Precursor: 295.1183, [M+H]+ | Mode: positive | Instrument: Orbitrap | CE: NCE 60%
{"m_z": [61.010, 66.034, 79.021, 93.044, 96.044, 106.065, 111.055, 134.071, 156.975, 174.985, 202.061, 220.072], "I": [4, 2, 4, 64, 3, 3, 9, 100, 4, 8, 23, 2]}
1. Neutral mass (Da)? 294.1117
2. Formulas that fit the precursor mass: C16H22OS2 (-0.6 ppm), C8H15F5N4O2 (-1.7 ppm), C16H14N4O2 (-2.2 ppm), C15H18O6 (+2.3 ppm), C9H19FN6S2 (+4.6 ppm); 17 CHNOPSFCl formulas within 5 ppm
3. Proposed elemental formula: C16H14N4O2
4. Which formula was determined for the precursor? C16H15N4O2+
